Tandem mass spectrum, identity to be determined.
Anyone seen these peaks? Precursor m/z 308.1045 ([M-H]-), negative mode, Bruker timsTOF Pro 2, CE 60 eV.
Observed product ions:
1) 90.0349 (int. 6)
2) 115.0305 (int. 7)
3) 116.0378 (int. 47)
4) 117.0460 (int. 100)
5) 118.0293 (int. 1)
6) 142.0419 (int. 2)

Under [M-H]-, neutral M equals 308.1045 + 1.0073 = 309.1118 Da.
Formula: C17H15N3O3, +1.4 ppm, RDBE 12 (one of 40 candidates at 10 ppm).
Here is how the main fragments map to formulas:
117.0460 C7H5N2-, loss of C10H9NO3
116.0378 C7H4N2-, loss of C10H10NO3
115.0305 C7H3N2-, loss of C10H11NO3
90.0349 C6H4N-, loss of C11H10N2O3
Explained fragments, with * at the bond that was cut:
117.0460 *c1cccc2cn[nH]c12
116.0378 *c1cccc2cn[nH]c12
115.0305 *c1cccc2cn[nH]c12
90.0349 *Nc1ccc(*)cc1
Final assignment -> 3-[4-(1H-indazole-7-amido)phenyl]propanoic acid, C17H15N3O3, O=C(O)CCc1ccc(NC(=O)c2cccc3cn[nH]c23)cc1
